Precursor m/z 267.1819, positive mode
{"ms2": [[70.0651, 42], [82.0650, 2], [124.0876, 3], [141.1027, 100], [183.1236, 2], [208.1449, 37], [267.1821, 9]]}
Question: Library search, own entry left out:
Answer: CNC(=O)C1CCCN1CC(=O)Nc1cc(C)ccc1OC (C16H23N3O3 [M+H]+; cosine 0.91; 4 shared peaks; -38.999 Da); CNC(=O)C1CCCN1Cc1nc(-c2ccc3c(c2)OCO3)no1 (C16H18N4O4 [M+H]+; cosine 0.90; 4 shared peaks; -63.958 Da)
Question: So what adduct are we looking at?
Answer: [M+H]+
Question: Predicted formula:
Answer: C13H22N4O2
Question: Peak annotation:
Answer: 208.1449 C11H18N3O+; 141.1027 C7H13N2O+; 70.0651 C4H8N+
Question: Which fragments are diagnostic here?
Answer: 70.0651 = pyrrolinium (proline/pyrrolidine immonium)
Question: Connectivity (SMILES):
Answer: CCCCc1nc(CN2CCCC2C(=O)NC)no1
Question: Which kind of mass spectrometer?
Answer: Bruker timsTOF Pro 2
Question: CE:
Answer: 20 eV
Question: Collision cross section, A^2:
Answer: 165.6
